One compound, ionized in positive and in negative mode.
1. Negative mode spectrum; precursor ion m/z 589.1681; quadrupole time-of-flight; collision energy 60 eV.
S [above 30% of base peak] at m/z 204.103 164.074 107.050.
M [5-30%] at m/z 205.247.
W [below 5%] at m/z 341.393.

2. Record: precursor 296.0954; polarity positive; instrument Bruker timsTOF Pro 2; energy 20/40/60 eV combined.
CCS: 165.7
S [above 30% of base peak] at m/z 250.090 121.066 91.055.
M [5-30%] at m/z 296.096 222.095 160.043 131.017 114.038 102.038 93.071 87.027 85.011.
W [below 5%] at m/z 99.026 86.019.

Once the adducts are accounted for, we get 295.0877 from 589.1681 as [2M-H]-, 295.0881 from 296.0954 as [M+H]+.
formula: C14H17NO4S
fragments: from the [M+H]+ precursor, 250.090 C13H16NO2S+, 121.066 C8H9O+, 114.038 C5H8NS+, 91.055 C7H7+, 85.011 C4H5S+
smiles: C(=O)(COc1ccccc1C)NC1(C(=O)O)CCSC1
